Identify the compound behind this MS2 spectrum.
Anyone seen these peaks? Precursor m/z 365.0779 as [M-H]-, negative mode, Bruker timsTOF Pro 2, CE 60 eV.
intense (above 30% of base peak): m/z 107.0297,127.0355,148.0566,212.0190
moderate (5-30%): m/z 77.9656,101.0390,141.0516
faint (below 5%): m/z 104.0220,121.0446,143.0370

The [M-H]- assignment implies a neutral mass of 365.0779 + 1.0073 = 366.0852 Da.
Even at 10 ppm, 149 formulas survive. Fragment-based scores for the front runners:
C10H16FN6O6P -0.3 ppm, 100%
C17H16F2N2O3S +0.6 ppm, 100%
C12H14N8O4S -1.9 ppm, 100%
C14H17F3N2O4S -2.6 ppm, 100%
Fragments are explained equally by C17H16F2N2O3S and C12H14N8O4S; identified formula C17H16F2N2O3S (+0.6 ppm, RDBE 10).
Can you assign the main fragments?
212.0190 C9H7FNO2S-, loss of C8H8FNO
121.0446 C3H9N2OS-, loss of C14H6F2O2
107.0297 C7H4F-, loss of C10H11FN2O3S
101.0390 C8H5-, loss of C9H10F2N2O3S
77.9656 NO2S-, loss of C17H15F2NO
Fragment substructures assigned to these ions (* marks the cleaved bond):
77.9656 *NS(*)(=O)=O
Answer: C17H16F2N2O3S, S(=O)(=O)(NC1CCN(c2ccccc2)C1=O)c1cc(F)c(C)cc1F
